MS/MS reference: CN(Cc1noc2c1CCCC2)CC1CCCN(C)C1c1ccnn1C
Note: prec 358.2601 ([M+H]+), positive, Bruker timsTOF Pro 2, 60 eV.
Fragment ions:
tall, 30-100%: 77.040 [C6H5+], 79.055 [C6H7+], 81.071 [C6H9+], 108.082 [C7H10N+], 136.076 [C8H10NO+], 179.119 [C10H15N2O+] | medium, 5-30%: 91.055 [C7H7+], 93.058 [C6H7N+]
